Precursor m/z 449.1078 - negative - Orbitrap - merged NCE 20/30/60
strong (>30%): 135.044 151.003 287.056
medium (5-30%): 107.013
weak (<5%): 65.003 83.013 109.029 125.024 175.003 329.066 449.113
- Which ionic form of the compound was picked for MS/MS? [M-H]-
- Molecular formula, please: C21H22O11
- In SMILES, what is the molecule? O=C1CC(c2ccc(O)c(O)c2)Oc2cc(OC3OC(CO)C(O)C(O)C3O)cc(O)c21
- Proper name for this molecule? Eriodictyol-7-O-glucoside
